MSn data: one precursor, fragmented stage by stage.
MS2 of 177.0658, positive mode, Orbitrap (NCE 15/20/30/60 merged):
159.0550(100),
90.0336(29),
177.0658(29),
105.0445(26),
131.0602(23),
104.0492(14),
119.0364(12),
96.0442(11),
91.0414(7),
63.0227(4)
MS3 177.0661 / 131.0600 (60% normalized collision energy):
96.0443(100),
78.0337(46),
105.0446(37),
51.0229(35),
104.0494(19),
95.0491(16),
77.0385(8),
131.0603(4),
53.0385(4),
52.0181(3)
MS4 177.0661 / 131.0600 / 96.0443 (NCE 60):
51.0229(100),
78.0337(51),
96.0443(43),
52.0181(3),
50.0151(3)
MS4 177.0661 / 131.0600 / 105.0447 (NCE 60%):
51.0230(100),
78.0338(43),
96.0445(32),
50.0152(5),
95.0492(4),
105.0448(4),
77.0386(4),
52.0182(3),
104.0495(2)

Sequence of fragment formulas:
C9H9N2O2+, minus CH2O2 gives C8H7N2+, minus C2H2 gives C6H5N2+
- Precursor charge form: [M+H]+
- Give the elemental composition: C9H8N2O2
- Predicted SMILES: Cc1nc(C(=O)O)c2ccccn12
